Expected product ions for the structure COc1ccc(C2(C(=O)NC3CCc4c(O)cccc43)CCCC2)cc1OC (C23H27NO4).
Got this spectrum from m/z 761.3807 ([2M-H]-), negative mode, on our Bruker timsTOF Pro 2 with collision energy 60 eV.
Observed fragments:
strong (>30%): 131.053 380.189 [C23H26NO4-]
medium (5-30%): 176.083 [C11H12O2-] 191.107 [C12H15O2-]
